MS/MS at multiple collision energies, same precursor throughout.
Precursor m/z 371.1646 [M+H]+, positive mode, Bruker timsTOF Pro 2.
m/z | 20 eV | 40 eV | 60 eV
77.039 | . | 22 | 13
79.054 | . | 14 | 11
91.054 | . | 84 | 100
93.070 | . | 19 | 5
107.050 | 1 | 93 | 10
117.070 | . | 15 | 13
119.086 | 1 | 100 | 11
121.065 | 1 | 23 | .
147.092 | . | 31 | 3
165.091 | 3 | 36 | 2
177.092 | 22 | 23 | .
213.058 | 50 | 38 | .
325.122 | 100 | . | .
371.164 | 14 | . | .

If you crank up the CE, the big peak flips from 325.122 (C15H21N2O4S+) to 91.054 (C7H7+).
Question: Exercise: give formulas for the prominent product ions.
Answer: 325.122 C15H21N2O4S+; 213.058 C10H13O3S+; 119.086 C9H11+; 117.070 C9H9+; 107.050 C7H7O+; 91.054 C7H7+; 79.054 C6H7+; 77.039 C6H5+
Question: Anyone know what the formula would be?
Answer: C17H26N2O5S
Question: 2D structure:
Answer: CCOC(=O)N1CCN(S(=O)(=O)c2cc(C(C)C)ccc2OC)CC1
Question: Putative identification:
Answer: ethyl 4-[2-methoxy-5-(propan-2-yl)benzenesulfonyl]piperazine-1-carboxylate
